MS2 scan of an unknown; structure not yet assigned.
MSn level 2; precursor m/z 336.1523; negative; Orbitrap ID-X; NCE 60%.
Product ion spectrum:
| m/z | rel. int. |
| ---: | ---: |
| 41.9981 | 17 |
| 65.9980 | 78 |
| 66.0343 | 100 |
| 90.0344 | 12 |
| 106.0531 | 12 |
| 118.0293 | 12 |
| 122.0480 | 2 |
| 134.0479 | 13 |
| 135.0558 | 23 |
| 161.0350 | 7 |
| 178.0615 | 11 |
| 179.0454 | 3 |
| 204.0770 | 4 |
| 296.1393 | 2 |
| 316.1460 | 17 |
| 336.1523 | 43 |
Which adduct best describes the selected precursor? [M-H]-. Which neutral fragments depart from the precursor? FH (hydrogen fluoride) to 316.1460. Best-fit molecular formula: C17H21F2N3O2. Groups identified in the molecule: amide, piperidine, pyrrolidine, pyrimidine. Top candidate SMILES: O=C(c1cnc(C2CC2)[nH]c1=O)N1C2CCC1CC(CC(F)F)C2.
